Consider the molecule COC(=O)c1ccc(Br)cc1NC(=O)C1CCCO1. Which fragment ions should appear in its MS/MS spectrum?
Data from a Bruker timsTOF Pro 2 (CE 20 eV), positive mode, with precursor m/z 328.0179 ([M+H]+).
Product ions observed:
mz = { 71.0499,197.9554,229.9814,295.9922,328.0194 };
intensity = { 33,11,13,100,3 };
annotation = ["C4H7O+","C7H5BrNO+","C8H9BrNO2+","C12H11BrNO3+","C13H15BrNO4+"]
Ion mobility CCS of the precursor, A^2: 163.1
